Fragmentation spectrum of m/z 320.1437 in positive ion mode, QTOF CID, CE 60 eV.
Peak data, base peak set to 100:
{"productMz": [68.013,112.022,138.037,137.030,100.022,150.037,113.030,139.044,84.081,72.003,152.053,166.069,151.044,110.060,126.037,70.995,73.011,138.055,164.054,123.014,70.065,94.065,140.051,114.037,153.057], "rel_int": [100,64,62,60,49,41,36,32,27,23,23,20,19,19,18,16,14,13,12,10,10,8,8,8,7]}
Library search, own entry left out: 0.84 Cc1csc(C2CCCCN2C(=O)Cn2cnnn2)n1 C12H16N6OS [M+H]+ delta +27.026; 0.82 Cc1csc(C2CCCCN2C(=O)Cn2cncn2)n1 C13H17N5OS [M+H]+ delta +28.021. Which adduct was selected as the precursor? [M+H]+. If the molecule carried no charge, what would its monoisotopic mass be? 319.1354. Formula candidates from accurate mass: C16H21N3O2S (+3.1 ppm), C11H19F2N7S (-8.3 ppm), C21H21NS (-9.5 ppm); 43 CHNOPSFCl formulas within 10 ppm. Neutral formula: C16H21N3O2S. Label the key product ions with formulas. 150.037 C8H8NS+, 139.044 C7H9NS+, 138.037 C7H8NS+, 137.030 C7H7NS+, 113.030 C5H7NS+, 112.022 C5H6NS+, 100.022 C4H6NS+, 68.013 C3H2NO+. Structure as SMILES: Cc1csc(C2CCCCN2C(=O)c2cc(C(C)C)no2)n1.
